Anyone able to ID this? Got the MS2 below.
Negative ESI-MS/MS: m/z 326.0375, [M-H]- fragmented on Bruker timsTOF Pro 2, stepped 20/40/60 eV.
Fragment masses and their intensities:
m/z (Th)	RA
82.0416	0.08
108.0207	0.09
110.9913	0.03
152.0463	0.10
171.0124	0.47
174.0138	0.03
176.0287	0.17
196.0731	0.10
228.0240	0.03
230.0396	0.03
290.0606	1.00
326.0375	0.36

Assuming [M-H]-, what neutral mass results? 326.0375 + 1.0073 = 327.0448 Da.
formula_candidates=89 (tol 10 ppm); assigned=C13H14ClN3O3S; error=+1.0 ppm; rdbe=8
Peak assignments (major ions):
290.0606 C13H12N3O3S-, loss of hydrogen chloride (ClH)
196.0731 C8H10N3O3-, loss of C5H3ClS
176.0287 C8H6N3S-, loss of C5H7ClO3
152.0463 C6H6N3O2-, loss of C7H7ClOS
108.0207 C4H2N3O-, loss of C9H11ClO2S
Assign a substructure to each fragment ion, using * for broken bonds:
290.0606 *c1ccc(Cn2nccc2NC(=O)C2COCCO2)s1
196.0731 *n1nccc1NC(=O)C1COCCO1
176.0287 *Nc1ccnn1Cc1ccc(*)s1
108.0207 *C(=O)Nc1ccnn1*
Record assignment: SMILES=C(=O)(Nc1ccnn1Cc1ccc(Cl)s1)C1COCCO1; formula=C13H14ClN3O3S
